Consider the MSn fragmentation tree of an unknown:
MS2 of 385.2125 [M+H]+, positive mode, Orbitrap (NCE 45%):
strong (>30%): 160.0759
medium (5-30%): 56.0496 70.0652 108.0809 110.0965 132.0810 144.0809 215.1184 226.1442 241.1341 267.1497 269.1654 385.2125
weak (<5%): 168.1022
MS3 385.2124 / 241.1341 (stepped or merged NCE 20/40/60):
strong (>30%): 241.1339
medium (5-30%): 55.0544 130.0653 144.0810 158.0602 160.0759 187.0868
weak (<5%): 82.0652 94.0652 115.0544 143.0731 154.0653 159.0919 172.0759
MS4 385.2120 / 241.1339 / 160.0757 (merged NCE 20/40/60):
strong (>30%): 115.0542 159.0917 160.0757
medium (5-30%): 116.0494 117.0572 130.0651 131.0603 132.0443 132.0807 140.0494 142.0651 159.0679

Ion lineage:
C22H29N2O4+, minus C7H12O3 gives C15H17N2O+, minus C5H7N gives C10H10NO+
FORMULA: C22H28N2O4
CLASS: Indolizidines
SMILES: CCC1CN2CCC3(C(=O)Nc4ccccc43)C2CC1C(=COC)C(=O)OC
